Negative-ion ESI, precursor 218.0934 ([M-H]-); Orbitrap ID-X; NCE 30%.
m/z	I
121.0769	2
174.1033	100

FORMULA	C11H13N3O2
RDBE	7
GROUPS	carboxylic acid, pyridine, pyrazole
SMILES	CC(C)Cn1ncc2cc(C(=O)O)cnc21
NAME	1-(2-methylpropyl)-1H-pyrazolo[3,4-b]pyridine-5-carboxylic acid
